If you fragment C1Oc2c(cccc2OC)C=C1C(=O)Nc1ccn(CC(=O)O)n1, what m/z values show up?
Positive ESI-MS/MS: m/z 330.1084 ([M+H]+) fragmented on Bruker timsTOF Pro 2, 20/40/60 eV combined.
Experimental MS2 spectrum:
MZ, Abund, Annotation
189.0555, 1.00, C11H9O3+
330.1094, 0.76, C16H16N3O5+
161.0605, 0.49, C10H9O2+
122.0355, 0.39, C5H4N3O+
168.0415, 0.35, C6H6N3O3+
118.0422, 0.33, C6H4N3+
146.0371, 0.29, C7H4N3O+
276.0989, 0.28, 
129.0341, 0.27, C9H5O+
157.0293, 0.21, C10H5O2+
252.0778, 0.18, C14H10N3O2+
103.0548, 0.18, C8H7+
CCS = 183.7
